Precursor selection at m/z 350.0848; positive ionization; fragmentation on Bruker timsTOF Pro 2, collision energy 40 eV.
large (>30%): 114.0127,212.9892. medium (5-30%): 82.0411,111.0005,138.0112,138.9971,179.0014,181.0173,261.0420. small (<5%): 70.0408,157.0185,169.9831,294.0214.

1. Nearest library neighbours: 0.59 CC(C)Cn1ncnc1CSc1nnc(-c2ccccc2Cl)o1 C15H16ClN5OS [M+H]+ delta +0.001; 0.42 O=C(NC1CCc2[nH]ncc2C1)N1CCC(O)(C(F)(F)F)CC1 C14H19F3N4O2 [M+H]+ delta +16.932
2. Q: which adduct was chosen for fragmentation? [M+H]+
3. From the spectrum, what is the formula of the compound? C15H16ClN5OS
4. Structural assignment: CC(C)(C)n1ncnc1CSc1nnc(-c2cccc(Cl)c2)o1
